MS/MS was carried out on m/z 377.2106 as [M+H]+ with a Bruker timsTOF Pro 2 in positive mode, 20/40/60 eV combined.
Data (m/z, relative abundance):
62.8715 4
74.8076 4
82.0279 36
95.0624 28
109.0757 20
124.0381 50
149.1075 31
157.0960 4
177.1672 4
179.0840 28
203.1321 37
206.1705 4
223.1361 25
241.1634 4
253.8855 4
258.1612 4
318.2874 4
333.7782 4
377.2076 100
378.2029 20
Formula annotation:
C18H25FN6O2
How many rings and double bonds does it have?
9
SMILES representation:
Cc1noc(C)c1C(=O)N(C)CC1CC(F)CN1c1ccnc(N(C)C)n1
